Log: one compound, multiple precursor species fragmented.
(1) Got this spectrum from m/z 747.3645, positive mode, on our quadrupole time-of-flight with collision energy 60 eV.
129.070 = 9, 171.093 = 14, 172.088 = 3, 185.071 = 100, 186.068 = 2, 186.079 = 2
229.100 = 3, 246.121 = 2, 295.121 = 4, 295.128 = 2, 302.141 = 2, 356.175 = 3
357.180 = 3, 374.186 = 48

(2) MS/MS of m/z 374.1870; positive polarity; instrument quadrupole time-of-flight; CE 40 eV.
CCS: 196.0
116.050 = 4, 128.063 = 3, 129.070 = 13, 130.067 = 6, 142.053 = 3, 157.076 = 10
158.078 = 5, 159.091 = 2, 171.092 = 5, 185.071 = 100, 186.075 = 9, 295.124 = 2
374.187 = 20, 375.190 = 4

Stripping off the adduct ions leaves 373.1786 from 747.3645 as [2M+H]+; 373.1797 from 374.1870 as [M+H]+.
formula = C23H23N3O2
fragments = from the [2M+H]+ precursor, 374.186 C23H24N3O2+, 185.071 C11H9N2O+, 129.070 C10H9+
smiles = c1c(-c2ccc(C(=O)N3CCOC4(CCc5ccccc54)C3)cc2)cnn1C
